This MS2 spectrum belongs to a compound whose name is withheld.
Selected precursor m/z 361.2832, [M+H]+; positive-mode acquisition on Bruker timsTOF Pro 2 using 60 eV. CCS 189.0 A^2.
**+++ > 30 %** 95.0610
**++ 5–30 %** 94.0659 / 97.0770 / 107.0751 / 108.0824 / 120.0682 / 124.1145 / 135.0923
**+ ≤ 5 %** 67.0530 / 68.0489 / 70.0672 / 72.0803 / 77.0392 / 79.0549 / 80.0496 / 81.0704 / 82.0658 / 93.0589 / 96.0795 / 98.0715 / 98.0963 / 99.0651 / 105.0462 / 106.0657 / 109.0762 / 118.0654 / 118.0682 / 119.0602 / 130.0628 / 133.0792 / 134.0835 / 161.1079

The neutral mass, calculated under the [M+H]+ assumption, is 361.2832 - 1.0073 = 360.2759 Da.
Exam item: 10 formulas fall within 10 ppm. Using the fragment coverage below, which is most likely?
C15H33FN8O -0.6 ppm, 78%
C18H32N8 +2.6 ppm, 89%
C22H36N2O2 -4.9 ppm, 88%
C15H36N8S -6.8 ppm, 71%
Note: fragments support C18H32N8 best. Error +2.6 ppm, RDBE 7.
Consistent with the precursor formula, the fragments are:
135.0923 C8H11N2+, loss of C10H22N6
124.1145 C8H14N+, loss of C10H19N7
120.0682 C7H8N2+, loss of C11H25N6
108.0824 C7H10N+, loss of C11H23N7
107.0751 C7H9N+, loss of C11H24N7
97.0770 C5H9N2+, loss of C13H24N6
95.0610 C5H7N2+, loss of C13H26N6
79.0549 C6H7+, loss of C12H26N8
72.0803 C4H10N+, loss of C14H23N7
We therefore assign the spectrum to CCN1CCCC(CN(C)Cc2nnnn2C(C)C)C1c1cnn(C)c1, a compound of formula C18H32N8.
